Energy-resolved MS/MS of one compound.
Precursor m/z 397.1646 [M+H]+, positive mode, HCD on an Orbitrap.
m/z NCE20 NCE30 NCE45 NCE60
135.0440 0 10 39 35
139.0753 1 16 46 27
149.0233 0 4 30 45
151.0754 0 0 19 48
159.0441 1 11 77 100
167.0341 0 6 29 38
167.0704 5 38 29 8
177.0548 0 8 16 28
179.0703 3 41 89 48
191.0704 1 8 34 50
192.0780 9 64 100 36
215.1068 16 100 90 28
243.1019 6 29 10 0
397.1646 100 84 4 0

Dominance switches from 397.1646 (C23H25O6+) to 159.0441 (C10H7O2+) across the collision energy range.
- Annotated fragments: 243.1019 C15H15O3+, 215.1068 C14H15O2+, 192.0780 C11H12O3+, 191.0704 C11H11O3+, 179.0703 C10H11O3+, 177.0548 C10H9O3+, 167.0704 C9H11O3+, 159.0441 C10H7O2+
- What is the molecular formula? C23H24O6
- What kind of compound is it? Phenylpropanoids and polyketides > Isoflavonoids
- Can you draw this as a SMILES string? c1cc2c(c3c1C(=O)C1c4cc(OC)c(OC)cc4OCC1O3)CC(C(C)C)O2
- Record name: Dihydrorotenone
- It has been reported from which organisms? Tephrosia candida
